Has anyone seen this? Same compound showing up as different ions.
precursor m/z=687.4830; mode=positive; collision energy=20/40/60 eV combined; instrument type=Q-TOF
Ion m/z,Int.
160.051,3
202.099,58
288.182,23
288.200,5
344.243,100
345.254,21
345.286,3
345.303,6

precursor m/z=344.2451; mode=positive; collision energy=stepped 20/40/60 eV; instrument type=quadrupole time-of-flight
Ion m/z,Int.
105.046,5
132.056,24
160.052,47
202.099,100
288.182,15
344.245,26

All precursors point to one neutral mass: 343.2379 from 687.4830 as [2M+H]+; 343.2378 from 344.2451 as [M+H]+.
What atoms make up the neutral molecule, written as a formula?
C19H29N5O
Which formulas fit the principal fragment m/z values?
from the [2M+H]+ precursor, 344.243 C19H30N5O+; 288.182 C15H22N5O+; 202.099 C11H12N3O+; 160.051 C8H6N3O+
Assigned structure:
c1c(C(=O)N2CCN(C(C)(C)C)CC2)c(C)nc2c1cnn2C(C)C
